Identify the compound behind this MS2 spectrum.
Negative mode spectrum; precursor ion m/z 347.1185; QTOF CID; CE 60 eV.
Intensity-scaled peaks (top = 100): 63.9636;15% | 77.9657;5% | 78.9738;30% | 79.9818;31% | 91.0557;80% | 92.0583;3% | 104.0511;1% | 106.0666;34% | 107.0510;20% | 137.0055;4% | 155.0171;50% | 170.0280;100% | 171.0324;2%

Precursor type [M-H]-; M(neutral) = 347.1185 + 1.0073 = 348.1258 Da.
Neutral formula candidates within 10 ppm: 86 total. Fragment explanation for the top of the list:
C16H20N4O3S +0.5 ppm, 100%
C13H21FN4O4S -2.8 ppm, 100%
C10H21N8O2PS +3.4 ppm, 100%
C11H20F4N4O2S +4.2 ppm, 99%
C14H25N2O4PS -4.3 ppm, 100%
Result: C16H20N4O3S (+0.5 ppm, RDBE 9). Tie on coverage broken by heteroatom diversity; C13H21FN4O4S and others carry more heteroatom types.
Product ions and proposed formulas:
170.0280 C7H8NO2S-, loss of C9H11N3O
155.0171 C7H7O2S-, loss of C9H12N4O
137.0055 C7H5OS-, loss of C9H14N4O2
106.0666 C7H8N-, loss of C9H11N3O3S
91.0557 C7H7-, loss of C9H12N4O3S
79.9818 H2NO2S-, loss of C16H17N3O
78.9738 HNO2S-, loss of C16H18N3O
77.9657 NO2S-, loss of C16H19N3O
63.9636 O2S-, loss of C16H19N4O
Match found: C16H20N4O3S / Cc1ccccc1S(=O)(=O)NC1CCC(=O)NC1c1ccnn1C
